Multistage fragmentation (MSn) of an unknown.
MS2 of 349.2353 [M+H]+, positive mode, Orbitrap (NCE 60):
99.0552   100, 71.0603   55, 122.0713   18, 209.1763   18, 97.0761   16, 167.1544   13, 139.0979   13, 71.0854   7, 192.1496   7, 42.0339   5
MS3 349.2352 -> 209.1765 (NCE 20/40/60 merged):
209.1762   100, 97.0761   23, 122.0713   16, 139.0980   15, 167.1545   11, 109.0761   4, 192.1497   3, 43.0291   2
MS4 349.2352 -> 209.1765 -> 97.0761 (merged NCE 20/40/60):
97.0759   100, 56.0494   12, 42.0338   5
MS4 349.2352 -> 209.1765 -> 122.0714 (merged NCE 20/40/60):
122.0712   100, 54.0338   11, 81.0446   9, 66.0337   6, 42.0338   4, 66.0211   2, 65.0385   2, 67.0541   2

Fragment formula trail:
C17H29N6O2+ -(C6H8N2O2)-> C11H21N4+ -(C6H12N2)-> C5H9N2+
C17H29N6O2+ -(C6H8N2O2)-> C11H21N4+ -(C5H13N)-> C6H8N3+
Formula:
C17H28N6O2
2D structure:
CCCCCn1nc(C)c(C=NNC(=O)CC2NCCNC2=O)c1C
